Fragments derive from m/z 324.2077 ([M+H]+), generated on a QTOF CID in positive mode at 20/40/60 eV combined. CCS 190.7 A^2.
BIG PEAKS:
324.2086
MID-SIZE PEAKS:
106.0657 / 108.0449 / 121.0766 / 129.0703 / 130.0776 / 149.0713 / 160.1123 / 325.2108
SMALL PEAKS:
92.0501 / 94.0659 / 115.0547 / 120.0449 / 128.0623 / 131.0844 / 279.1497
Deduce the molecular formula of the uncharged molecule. C20H25N3O
Translate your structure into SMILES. c1(CN(C)C)ccc(C(=O)N(C)C2CCc3ccccc3C2)cn1
